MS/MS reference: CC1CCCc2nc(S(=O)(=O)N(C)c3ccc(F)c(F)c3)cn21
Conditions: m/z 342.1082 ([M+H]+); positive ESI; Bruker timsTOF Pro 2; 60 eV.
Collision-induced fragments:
69.070 (4)
79.054 (5)
80.050 (2)
81.070 (3)
96.081 (20)
113.019 (3)
114.028 (7)
115.036 (3)
135.092 (5)
136.100 (4)
142.047 (100)
